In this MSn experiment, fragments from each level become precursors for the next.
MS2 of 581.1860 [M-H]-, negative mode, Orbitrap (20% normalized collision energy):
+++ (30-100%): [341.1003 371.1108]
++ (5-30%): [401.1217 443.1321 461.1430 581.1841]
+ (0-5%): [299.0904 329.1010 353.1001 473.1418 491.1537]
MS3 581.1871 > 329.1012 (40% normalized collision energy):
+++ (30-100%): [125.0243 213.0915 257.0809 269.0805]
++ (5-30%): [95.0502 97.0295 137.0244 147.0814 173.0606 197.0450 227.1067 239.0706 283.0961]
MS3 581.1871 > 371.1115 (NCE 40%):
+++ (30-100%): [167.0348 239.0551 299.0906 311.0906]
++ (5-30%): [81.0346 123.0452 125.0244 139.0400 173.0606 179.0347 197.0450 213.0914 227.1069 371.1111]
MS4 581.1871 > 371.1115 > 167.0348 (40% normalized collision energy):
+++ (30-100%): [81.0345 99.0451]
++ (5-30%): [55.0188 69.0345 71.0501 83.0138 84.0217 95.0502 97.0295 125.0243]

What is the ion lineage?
C27H33O14- -(C9H16O8)-> C18H17O6-
C27H33O14- -(C7H14O7)-> C20H19O7-
Molecular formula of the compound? C27H34O14
What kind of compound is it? Linear 1,3-diarylpropanoids / Chalcones and dihydrochalcones
Structure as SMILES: C1(O)C(CO)OC(c2c(O)c(C(=O)CCc3ccccc3)c(O)c(C3OC(CO)C(O)C(O)C3O)c2O)C(O)C1O
